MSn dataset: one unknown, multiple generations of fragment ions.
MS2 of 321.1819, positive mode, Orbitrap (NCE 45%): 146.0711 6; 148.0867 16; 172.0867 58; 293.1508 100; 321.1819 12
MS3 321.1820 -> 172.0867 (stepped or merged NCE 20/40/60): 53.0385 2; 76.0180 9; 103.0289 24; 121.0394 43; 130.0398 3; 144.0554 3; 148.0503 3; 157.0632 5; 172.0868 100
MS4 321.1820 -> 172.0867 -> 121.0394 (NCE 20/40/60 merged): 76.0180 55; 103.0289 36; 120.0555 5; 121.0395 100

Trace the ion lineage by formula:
C18H21N6+ -(C8H11N3)-> C10H10N3+
Adduct	[M+H]+
Formula	C18H20N6
Smiles	N#Cc1cccc(N2CCN(c3cc(C4CCC4)ncn3)CC2)n1
